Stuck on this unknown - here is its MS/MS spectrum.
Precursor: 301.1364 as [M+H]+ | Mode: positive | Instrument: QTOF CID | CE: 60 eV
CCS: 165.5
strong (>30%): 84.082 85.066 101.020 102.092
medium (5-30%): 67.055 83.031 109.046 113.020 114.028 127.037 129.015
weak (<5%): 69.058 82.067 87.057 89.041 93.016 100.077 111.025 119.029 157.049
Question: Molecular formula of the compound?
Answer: C14H18F2N2O3
Question: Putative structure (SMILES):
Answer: O=C(NCCOc1ccc(F)cc1F)NCC1CCCO1
